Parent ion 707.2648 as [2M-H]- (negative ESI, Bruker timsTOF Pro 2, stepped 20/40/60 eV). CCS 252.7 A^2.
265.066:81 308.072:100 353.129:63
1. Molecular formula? C15H22N4O4S
